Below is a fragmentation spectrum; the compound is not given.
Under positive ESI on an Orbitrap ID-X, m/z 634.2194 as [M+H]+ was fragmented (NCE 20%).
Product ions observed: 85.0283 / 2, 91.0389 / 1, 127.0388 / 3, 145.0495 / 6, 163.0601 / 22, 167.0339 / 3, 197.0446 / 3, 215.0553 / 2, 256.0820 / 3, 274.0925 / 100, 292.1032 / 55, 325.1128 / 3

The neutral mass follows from [M+H]+ as 634.2194 - 1.0073 = 633.2121 Da.
5 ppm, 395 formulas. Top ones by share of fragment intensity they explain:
C19H36ClN9O13 0.0 ppm, 100%
C25H33F6N3O9 0.0 ppm, 100%
C23H39NO19 +0.8 ppm, 100%
Tied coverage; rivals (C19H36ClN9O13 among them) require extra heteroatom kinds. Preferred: C23H39NO19, +0.8 ppm, RDBE 5.
Working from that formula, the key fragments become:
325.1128 C12H21O10+, loss of C11H19NO9
292.1032 C11H18NO8+, loss of C12H22O11
274.0925 C11H16NO7+, loss of C12H24O12
163.0601 C6H11O5+, loss of C17H29NO14
145.0495 C6H9O4+, loss of C17H31NO15
State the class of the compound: Lipids and lipid-like molecules > Fatty Acyls
Assigned: 3'-Sialyllactose / C23H39NO19 / O1C(C(O)C(O)CO)C(NC(C)=O)C(O)CC1(OC1C(O)C(CO)OC(OC(C(O)CO)C(O)C(O)C=O)C1O)C(=O)O
